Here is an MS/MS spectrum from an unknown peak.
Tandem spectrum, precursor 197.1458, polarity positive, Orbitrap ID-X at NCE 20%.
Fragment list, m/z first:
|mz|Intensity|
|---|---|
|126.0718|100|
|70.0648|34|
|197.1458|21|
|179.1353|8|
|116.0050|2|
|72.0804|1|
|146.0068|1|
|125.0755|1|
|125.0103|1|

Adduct [M+H-H2O]+ -> M = 197.1458 + 17.0033 = 214.1491 Da
Elemental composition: C9H19BN2O3, +1.0 ppm, RDBE 2.
Main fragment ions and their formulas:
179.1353 C9H16BN2O+, loss of water (H2O)
126.0718 C5H9BNO2+, loss of C4H9N
70.0648 C4H8N+, loss of C5H10BNO2; pyrrolinium (proline/pyrrolidine immonium)
Compound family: Organic acids and derivatives > Carboxylic acids and derivatives > Amino acids, peptides, and analogues
Everything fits Talabostat, C9H19BN2O3, SMILES CC(C)C(N)C(=O)N1CCCC1B(O)O.
